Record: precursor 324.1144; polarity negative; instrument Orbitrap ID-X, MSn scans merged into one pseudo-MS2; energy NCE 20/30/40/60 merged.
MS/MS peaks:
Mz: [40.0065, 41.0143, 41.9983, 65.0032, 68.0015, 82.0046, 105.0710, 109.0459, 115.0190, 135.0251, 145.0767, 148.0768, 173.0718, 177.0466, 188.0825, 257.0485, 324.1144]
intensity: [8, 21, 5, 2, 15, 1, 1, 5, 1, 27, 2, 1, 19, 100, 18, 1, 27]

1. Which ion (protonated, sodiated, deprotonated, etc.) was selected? [M-H]-
2. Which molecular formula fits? C18H16FN3O2
3. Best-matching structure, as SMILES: Cc1ccc(C)c(-c2nnc(NC(=O)Cc3ccc(F)cc3)o2)c1
